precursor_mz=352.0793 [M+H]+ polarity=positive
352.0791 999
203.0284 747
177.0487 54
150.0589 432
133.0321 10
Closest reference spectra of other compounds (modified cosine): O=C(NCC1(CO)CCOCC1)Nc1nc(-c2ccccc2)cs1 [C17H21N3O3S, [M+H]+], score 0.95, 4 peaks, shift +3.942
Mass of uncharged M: 351.0711
Which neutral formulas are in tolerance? C15H17N3O3S2 (+2.5 ppm), C10H17F4N3O2S2 (+6.2 ppm), C10H21ClF2N3O2PS (-8.1 ppm); 108 CHNOPSFCl formulas within 10 ppm
Molecular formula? C15H17N3O3S2
Identify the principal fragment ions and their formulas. 203.0284 C10H7N2OS+, 177.0487 C9H9N2S+, 150.0589 C5H12NO2S+
Structure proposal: CS(=O)(=O)C1(CNC(=O)Nc2cc(-c3ccccc3)ns2)CC1
What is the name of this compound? 3-[(1-methanesulfonylcyclopropyl)methyl]-1-(3-phenyl-1,2-thiazol-5-yl)urea
Instrument: Bruker timsTOF Pro 2
Which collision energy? 20 eV
Collision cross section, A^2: 181.3
